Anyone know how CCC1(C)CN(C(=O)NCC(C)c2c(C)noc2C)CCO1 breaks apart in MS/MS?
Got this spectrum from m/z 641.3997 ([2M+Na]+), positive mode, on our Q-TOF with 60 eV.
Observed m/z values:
         m/e           RA        label
======================================
     205.095           11 C9H14N2NaO2+
     203.046           13
     185.035           13
     159.055          100
     131.062            4
     116.072           23
      90.093            4
      88.076           12     C4H10NO+
